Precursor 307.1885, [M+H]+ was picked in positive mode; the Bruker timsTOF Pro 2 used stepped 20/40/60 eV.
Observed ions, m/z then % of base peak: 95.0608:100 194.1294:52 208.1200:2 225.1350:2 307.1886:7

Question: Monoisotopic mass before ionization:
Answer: 306.1804
Question: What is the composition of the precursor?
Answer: C14H23N6O2+
Question: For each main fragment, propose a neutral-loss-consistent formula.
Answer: 194.1294 C10H16N3O+, 95.0608 C5H7N2+
Question: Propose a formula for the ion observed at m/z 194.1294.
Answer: C10H16N3O+
Question: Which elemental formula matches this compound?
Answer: C14H22N6O2
Question: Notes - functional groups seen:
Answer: methoxy, tertiary amine, pyrrolidine, pyrazole
Question: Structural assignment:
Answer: CCn1c(C2CC(OC)CN2Cc2ccnn2C)n[nH]c1=O
